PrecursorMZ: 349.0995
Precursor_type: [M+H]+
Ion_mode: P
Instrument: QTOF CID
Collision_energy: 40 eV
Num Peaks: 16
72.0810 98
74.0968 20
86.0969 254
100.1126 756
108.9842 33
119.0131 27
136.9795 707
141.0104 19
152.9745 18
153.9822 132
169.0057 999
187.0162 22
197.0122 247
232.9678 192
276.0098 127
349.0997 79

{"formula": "C14H21ClN2O4S", "smiles": "CCN(CC)CCNS(=O)(=O)c1ccc(C(=O)OC)c(Cl)c1"}
